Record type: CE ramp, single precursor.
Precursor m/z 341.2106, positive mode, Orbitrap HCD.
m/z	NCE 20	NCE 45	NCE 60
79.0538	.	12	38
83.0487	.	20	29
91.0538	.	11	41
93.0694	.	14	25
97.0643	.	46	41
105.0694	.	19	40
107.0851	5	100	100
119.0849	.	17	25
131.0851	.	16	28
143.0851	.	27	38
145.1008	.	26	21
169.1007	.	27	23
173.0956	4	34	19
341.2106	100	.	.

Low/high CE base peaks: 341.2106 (C22H29O3+) / 107.0851 (C8H11+).
{"adduct": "[M+H-H2O]+", "formula": "C22H30O4", "class": "Steroids and steroid derivatives / Androstane steroids", "name": "Canrenoic acid", "smiles": "CC12CCC(=O)C=C1C=CC1C2CCC2(C)C1CCC2(O)CCC(=O)O"}
